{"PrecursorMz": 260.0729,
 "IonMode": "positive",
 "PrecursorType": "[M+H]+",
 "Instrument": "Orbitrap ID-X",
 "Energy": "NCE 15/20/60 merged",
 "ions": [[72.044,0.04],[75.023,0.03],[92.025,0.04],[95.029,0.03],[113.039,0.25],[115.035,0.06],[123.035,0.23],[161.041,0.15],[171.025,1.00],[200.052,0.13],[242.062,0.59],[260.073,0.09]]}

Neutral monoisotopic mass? 259.0656. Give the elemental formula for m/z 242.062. C11H10F2NO3+. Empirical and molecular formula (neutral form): C11H11F2NO4. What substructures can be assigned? carboxylic acid, amide, benzene ring. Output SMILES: C(F)(F)Oc1cccc(C(=O)NCCC(=O)O)c1.
